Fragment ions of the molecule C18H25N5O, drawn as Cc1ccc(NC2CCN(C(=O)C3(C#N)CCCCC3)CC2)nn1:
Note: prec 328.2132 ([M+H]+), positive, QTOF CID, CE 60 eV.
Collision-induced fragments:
77.0398 (Intensität 6)
79.0555 (Intensität 27)
80.0504 (Intensität 6)
81.0711 (Intensität 100)
82.0663 (Intensität 10)
84.0818 (Intensität 9)
91.0552 (Intensität 8)
93.0460 (Intensität 10)
93.0580 (Intensität 4)
93.0709 (Intensität 2)
95.0613 (Intensität 3)
95.0864 (Intensität 4)
96.0566 (Intensität 2)
108.0818 (Intensität 16)
110.0723 (Intensität 65)
121.0768 (Intensität 4)
122.0718 (Intensität 6)
134.0720 (Intensität 6)
136.0876 (Intensität 5)
148.0879 (Intensität 7)
CCS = 179.5
